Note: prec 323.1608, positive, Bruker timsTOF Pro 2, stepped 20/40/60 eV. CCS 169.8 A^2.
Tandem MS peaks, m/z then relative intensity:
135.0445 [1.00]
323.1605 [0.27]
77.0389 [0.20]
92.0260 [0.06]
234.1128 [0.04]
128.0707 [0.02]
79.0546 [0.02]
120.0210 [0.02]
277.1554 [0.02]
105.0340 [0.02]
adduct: [M+H]+
formula: C16H22N2O5
smiles: COc1ccccc1C(=O)N1CCOC(CN(C)CC(=O)O)C1
